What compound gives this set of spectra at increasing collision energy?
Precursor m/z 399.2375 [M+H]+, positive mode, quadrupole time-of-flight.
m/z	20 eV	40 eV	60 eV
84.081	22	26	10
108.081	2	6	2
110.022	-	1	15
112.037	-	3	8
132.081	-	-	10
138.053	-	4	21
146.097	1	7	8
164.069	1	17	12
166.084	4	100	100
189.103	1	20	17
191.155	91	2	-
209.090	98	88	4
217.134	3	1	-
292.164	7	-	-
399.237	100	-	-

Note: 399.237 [C20H30F3N4O+] is the top peak at low CE, replaced by 166.084 [C7H11F3N+] once the energy is high.
Product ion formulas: 209.090 C8H12F3N2O+, 189.103 C11H13N2O+, 166.084 C7H11F3N+, 164.069 C7H9F3N+, 138.053 C5H7F3N+, 132.081 C9H10N+, 110.022 C3H3F3N+, 84.081 C5H10N+. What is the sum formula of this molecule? C20H29F3N4O. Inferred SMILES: C1(N(C)c2ccccc2)CCN(C(=O)NC2CCN(CC(F)(F)F)CC2)CC1.
